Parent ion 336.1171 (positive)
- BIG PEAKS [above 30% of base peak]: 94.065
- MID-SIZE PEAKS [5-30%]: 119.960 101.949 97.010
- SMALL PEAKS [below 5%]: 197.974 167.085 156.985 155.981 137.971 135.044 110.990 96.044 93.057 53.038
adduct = [M+H]+
formula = C19H17N3OS
smiles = Cn1cccc1CN(Cc1cccs1)C(=O)c1cccc(C#N)c1
instrument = Orbitrap ID-X
collision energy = 60% (normalized)
